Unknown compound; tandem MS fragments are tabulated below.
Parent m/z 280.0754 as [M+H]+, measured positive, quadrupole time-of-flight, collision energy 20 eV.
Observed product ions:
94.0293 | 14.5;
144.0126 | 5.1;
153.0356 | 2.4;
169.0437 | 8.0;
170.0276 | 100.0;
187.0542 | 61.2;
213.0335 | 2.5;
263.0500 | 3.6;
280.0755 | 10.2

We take [M+H]+, so the intact neutral weighs 280.0754 - 1.0073 = 279.0681 Da.
Formula: C12H13N3O3S, +1.3 ppm, RDBE 8 (one of 39 candidates at 10 ppm).
Breaking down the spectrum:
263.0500 C12H11N2O3S+, loss of ammonia (H3N)
187.0542 C7H11N2O2S+, loss of C5H3NO
170.0276 C7H8NO2S+, loss of C5H6N2O
169.0437 C7H9N2OS+, loss of C5H5NO2
144.0126 C5H6NO2S+, loss of C7H8N2O
94.0293 C5H4NO+, loss of C7H10N2O2S
Fragment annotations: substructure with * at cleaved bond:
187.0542 *NC(C)c1nc(C)c(C(=O)O)s1
170.0276 *C(C)c1nc(C)c(C(=O)O)s1
144.0126 *c1nc(C)c(C(=O)O)s1
94.0293 *C(=O)c1ccc[nH]1
It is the C12H13N3O3S compound drawn as Cc1nc(C(C)NC(=O)c2ccc[nH]2)sc1C(=O)O.
